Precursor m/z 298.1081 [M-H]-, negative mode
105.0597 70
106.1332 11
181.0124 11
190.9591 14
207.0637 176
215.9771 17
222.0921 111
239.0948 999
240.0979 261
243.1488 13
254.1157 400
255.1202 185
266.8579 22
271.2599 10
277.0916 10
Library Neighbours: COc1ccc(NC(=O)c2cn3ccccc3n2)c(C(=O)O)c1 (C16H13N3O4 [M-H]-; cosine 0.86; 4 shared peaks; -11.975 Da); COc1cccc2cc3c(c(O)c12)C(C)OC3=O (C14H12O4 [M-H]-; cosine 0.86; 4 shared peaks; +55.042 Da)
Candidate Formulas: C17H17NO4 (-1.3 ppm), C10H23ClN3O3P (-3.9 ppm), C13H21N3OS2 (+9.3 ppm); 34 CHNOPSFCl formulas within 10 ppm
Formula: C17H17NO4
Fragments: 254.1157 C16H16NO2-; 239.0948 C15H13NO2-; 222.0921 C15H12NO-; 105.0597 C7H7N-
Smiles: c1cccc(C(OC)C(=O)Nc2cccc(CC(=O)O)c2)c1
Name: 2-{3-[(2R)-2-methoxy-2-phenylacetamido]phenyl}acetic acid
Instrument: Bruker timsTOF Pro 2
Collision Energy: stepped 20/40/60 eV
Ccs: 193.4
